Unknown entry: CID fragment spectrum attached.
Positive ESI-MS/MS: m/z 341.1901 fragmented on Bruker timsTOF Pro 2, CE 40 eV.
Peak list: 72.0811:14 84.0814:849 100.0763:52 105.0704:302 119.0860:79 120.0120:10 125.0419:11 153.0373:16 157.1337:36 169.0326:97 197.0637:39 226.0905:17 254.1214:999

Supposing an [M+H]+ ion, M works out to 341.1901 - 1.0073 = 340.1828 Da.
Mass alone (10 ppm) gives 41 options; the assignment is C17H28N2O3S, error +2.2 ppm, RDBE 5.
Subformula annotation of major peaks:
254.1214 C13H20NO2S+, loss of C4H9NO
197.0637 C10H13O2S+, loss of C7H16N2O
169.0326 C8H9O2S+, loss of C9H20N2O
157.1337 C8H17N2O+, loss of C9H12O2S
105.0704 C8H9+, loss of C9H20N2O3S
100.0763 C5H10NO+, loss of C12H19NO2S
84.0814 C5H10N+, loss of C12H19NO3S
Fragments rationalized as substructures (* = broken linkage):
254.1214 *CN(CC)CCS(=O)(=O)c1cc(C)ccc1C
197.0637 *CCS(=O)(=O)c1cc(C)ccc1C
169.0326 *S(=O)(=O)c1cc(C)ccc1C
157.1337 *CN(CC)CC(=O)NC(C)C
In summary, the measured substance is CCN(CCS(=O)(=O)c1cc(C)ccc1C)CC(=O)NC(C)C, of composition C17H28N2O3S.
